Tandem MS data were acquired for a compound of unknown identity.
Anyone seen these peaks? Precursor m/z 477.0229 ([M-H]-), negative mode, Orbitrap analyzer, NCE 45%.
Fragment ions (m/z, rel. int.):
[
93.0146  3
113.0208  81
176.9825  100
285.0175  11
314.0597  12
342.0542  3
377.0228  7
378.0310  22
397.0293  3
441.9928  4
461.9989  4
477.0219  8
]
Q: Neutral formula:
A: C20H13ClF2N4O4S
Q: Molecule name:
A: PI3K/mTOR Inhibitor-2
Q: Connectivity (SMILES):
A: COc1ncc(-c2ccc3ncc(Cl)c(=O)n3c2)cc1NS(=O)(=O)c1ccc(F)cc1F
